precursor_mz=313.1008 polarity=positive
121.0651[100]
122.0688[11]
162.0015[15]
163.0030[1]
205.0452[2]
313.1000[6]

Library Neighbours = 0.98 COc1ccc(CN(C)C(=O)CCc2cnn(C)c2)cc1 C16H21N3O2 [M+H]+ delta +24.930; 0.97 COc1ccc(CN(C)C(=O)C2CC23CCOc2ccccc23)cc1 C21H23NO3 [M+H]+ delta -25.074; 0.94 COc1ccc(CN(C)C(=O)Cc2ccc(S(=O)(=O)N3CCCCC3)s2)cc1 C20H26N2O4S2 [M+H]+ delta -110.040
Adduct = [M+H]+
Formula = C17H16N2O2S
Smiles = COc1ccc(CN(C)C(=O)c2ccc3ncsc3c2)cc1
Instrument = Bruker timsTOF Pro 2
Collision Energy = 20 eV
Ccs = 175.8
